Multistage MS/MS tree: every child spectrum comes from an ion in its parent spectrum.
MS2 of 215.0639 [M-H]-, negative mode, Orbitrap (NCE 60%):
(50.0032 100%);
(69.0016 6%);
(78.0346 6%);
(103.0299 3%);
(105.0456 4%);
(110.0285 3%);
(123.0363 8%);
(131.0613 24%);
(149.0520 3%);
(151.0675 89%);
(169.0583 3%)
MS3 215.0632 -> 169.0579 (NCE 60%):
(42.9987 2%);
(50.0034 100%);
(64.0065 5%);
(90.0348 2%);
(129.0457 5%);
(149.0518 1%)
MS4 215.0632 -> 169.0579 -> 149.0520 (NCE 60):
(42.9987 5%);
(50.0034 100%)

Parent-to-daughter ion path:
C9H9F2N2O2- -(CH2O2)-> C8H7F2N2- -(FH)-> C8H6FN2-
{"formula": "C9H10F2N2O2", "smiles": "O=C(O)c1c(C(F)F)nc2n1CCCC2"}
